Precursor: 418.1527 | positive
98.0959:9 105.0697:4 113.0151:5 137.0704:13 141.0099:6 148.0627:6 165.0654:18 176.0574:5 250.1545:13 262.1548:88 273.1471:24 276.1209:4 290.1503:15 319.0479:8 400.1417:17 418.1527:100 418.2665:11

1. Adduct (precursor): [M+H]+
2. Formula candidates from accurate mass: C21H24ClN3O4 (-0.3 ppm), C11H21F6N5O5 (+1.8 ppm), C15H24F4N3O4P (+3.3 ppm), C18H31Cl2F2NOS (-4.1 ppm), C14H20F5N5O4 (+4.5 ppm); 76 CHNOPSFCl formulas within 5 ppm
3. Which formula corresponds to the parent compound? C21H24ClN3O4
4. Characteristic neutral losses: H2O (water) to 400.1417
5. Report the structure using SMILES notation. CC1CCN(C(=O)c2cc(NC(=O)COc3ccc(Cl)cc3)c(=O)n(C)c2)CC1
6. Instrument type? Orbitrap ID-X
7. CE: merged NCE 20/30/60
